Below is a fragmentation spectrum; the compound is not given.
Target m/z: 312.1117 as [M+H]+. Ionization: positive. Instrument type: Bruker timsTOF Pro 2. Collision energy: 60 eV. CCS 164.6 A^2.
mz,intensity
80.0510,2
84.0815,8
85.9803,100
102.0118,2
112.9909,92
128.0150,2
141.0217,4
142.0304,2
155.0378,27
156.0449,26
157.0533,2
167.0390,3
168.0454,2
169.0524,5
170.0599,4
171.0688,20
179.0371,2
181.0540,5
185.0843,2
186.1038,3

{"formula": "C14H18ClN3O3", "smiles": "CC(C)c1ncc(Cl)c(C(=O)N(C2CC2)C(C)C(=O)O)n1", "name": "2-{1-[5-chloro-2-(propan-2-yl)pyrimidin-4-yl]-N-cyclopropylformamido}propanoic acid"}
